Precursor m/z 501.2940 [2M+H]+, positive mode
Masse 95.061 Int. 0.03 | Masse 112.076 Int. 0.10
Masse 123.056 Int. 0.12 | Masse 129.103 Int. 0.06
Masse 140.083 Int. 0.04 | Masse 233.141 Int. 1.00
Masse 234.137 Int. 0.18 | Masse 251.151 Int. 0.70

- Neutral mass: 250.1430
- What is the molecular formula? C12H18N4O2
- Which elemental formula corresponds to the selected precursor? C24H37N8O4+
- Key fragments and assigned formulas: 251.151 C12H19N4O2+; 233.141 C12H17N4O+; 140.083 C6H10N3O+; 129.103 C6H13N2O+; 123.056 C6H7N2O+; 112.076 C6H10NO+
- Rings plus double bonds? 6
- Proposed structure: Cc1cc(CC(=O)NC2CCC(=O)NC2C)n[nH]1
- Instrument: Bruker timsTOF Pro 2
- CE: 40 eV
- CCS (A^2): 209.5
